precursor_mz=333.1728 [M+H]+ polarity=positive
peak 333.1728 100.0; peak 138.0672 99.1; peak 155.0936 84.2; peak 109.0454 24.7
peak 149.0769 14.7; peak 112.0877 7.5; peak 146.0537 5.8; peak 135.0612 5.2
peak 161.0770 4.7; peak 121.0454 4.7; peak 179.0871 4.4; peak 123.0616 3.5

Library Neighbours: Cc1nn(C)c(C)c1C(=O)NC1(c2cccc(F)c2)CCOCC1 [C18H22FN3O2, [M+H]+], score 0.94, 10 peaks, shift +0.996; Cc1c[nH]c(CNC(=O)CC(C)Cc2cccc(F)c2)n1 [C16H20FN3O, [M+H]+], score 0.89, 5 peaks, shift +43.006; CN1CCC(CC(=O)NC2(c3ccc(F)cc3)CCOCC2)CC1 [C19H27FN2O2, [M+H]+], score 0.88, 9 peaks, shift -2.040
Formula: C17H21FN4O2
Fragments: 149.0769 C10H10F+, 146.0537 C10H7F+, 135.0612 C9H8F+, 112.0877 C5H10N3+, 109.0454 C7H6F+
Smiles: Cc1nn(C)c(N)c1C(=O)NC1(c2cccc(F)c2)CCOCC1
Name: 5-amino-N-[4-(3-fluorophenyl)oxan-4-yl]-1,3-dimethyl-1H-pyrazole-4-carboxamide
Instrument: Bruker timsTOF Pro 2
Collision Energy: 20/40/60 eV combined
Ccs: 184.0
